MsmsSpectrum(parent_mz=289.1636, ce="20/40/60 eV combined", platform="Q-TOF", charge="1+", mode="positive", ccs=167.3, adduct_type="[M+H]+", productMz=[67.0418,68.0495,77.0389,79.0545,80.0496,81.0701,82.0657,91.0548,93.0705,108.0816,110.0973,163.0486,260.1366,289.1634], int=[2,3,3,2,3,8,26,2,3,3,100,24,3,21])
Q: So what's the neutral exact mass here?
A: 288.1562
Q: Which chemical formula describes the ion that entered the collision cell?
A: C13H20F3N4+
Q: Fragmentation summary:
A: 163.0486 C6H6F3N2+, 110.0973 C7H12N+, 82.0657 C5H8N+, 81.0701 C6H9+, 77.0389 C6H5+
Q: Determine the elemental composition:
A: C13H19F3N4
Q: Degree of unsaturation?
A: 5
Q: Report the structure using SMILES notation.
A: Cn1nc(C(F)(F)F)cc1CNC1CCNC12CCC2
Q: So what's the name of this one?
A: N-{[1-methyl-3-(trifluoromethyl)-1H-pyrazol-5-yl]methyl}-5-azaspiro[3.4]octan-8-amine
